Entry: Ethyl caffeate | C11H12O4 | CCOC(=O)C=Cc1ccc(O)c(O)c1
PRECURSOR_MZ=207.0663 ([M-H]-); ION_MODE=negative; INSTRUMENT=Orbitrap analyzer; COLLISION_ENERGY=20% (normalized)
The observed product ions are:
strong (>30%): 207.0655
medium (5-30%): 135.0448 161.0240 179.0345
weak (<5%): 134.0370
